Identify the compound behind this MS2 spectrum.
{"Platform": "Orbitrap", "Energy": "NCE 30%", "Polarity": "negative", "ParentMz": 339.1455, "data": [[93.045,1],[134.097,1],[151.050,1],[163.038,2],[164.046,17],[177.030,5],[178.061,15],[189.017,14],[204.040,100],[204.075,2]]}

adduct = [M-H]-
formula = C18H20N4O3
rdbe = 11
smiles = Cc1cc(C)c(NC(=O)Cn2c(C)nc3onc(C)c3c2=O)c(C)c1
name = 2-{3,6-DIMETHYL-4-OXO-4H,5H-[1,2]OXAZOLO[5,4-D]PYRIMIDIN-5-YL}-N-(2,4,6-TRIMETHYLPHENYL)ACETAMIDE
